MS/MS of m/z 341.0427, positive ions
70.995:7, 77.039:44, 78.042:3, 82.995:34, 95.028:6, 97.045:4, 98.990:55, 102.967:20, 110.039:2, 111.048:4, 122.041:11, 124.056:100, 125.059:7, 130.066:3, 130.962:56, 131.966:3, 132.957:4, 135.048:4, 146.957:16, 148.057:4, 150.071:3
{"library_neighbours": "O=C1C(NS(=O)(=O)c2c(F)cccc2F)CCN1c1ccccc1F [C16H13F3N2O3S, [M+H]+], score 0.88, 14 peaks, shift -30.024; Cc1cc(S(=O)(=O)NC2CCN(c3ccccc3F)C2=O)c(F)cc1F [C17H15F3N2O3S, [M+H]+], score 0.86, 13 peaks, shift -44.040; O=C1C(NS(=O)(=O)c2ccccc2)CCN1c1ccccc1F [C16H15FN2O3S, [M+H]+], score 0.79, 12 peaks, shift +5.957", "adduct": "[M+H]+", "formula": "C14H13FN2O3S2", "fragments": "130.962 C4H3OS2+; 124.056 C7H7FN+; 102.967 C3H3S2+; 82.995 C4H3S+; 77.039 C6H5+", "groups": "lactam, sulfonamide, benzene ring, thiophene, aryl fluoride", "smiles": "c1ccsc1S(=O)(=O)NC1CCN(c2ccccc2F)C1=O", "instrument": "Bruker timsTOF Pro 2", "collision_energy": "60 eV", "ccs": "171.1"}
